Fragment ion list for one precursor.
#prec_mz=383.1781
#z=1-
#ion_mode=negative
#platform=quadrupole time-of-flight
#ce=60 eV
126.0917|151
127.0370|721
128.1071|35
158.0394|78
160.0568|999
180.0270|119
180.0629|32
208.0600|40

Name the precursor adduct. [M+HCOO]-. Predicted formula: C18H24F2N2O2. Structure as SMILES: CC1CC(CO)CN(C(=O)NC2CCCc3c(F)cc(F)cc32)C1. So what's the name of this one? N-[(1R)-5,7-difluoro-1,2,3,4-tetrahydronaphthalen-1-yl]-3-(hydroxymethyl)-5-methylpiperidine-1-carboxamide.
